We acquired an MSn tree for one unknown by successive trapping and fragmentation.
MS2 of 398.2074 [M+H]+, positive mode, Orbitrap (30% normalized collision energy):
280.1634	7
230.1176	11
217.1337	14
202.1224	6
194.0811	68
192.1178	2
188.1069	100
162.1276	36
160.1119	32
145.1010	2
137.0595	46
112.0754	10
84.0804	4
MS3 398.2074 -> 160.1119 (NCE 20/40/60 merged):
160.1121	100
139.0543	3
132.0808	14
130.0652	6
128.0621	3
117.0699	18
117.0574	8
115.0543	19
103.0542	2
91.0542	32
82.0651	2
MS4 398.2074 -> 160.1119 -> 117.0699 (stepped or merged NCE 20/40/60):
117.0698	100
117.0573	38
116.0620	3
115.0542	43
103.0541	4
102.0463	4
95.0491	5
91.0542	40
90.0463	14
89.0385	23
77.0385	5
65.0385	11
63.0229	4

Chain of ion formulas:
C22H28N3O4+ -(C11H14N2O4)-> C11H14N+ -(C2H5N)-> C9H9+
formula: C22H27N3O4
smiles: COc1cc(CNC(=O)N2CCCC2Cc2ccccc2)ccc1OCC(N)=O
